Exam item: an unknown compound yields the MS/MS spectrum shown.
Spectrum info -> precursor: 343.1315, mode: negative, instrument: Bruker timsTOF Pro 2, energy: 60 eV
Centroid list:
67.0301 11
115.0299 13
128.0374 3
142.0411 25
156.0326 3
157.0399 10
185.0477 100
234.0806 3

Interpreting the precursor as [M-H]- gives M = 343.1315 + 1.0073, i.e. 344.1388 Da.
Formula: C19H16N6O, +0.6 ppm, RDBE 15 (one of 69 candidates at 10 ppm).
Fragment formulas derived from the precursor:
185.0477 C9H5N4O-, loss of C10H10N2
142.0411 C8H4N3-, loss of C11H11N3O
67.0301 C3H3N2-, loss of C16H12N4O
Substructure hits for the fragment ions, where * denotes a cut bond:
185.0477 *C(=O)Nc1cccc(-c2nnc[nH]2)c1
142.0411 *c1cccc(-c2nnc[nH]2)c1
67.0301 *n1ccnc1
Note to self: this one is O=C(Nc1cccc(-c2nnc[nH]2)c1)c1cccc(Cn2ccnc2)c1, C19H16N6O.
